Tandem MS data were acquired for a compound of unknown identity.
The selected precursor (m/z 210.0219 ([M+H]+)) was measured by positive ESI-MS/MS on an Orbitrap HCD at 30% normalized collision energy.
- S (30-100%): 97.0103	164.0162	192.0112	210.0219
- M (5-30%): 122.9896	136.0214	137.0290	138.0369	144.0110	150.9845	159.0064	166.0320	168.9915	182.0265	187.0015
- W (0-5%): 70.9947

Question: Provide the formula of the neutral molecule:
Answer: C9H7NO3S
Question: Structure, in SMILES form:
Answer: Cc1nc(-c2cc(C(=O)O)co2)cs1
